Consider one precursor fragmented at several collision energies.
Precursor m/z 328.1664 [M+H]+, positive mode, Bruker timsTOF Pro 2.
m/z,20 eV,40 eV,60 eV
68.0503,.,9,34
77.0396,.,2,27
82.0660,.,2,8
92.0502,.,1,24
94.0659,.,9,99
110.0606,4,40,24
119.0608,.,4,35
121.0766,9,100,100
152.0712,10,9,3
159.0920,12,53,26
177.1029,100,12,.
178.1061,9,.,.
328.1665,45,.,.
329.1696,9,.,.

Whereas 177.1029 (C10H13N2O+) is the most intense fragment under gentle conditions, 121.0766 (C7H9N2+) prevails under harsh ones.
Q: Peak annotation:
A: 177.1029 C10H13N2O+; 159.0920 C10H11N2+; 152.0712 C8H10NO2+; 121.0766 C7H9N2+; 119.0608 C7H7N2+; 110.0606 C6H8NO+; 94.0659 C6H8N+; 92.0502 C6H6N+
Q: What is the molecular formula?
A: C18H21N3O3
Q: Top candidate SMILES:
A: Cc1noc(C)c1CCC(=O)N1CC(C)C(=O)Nc2ccccc21
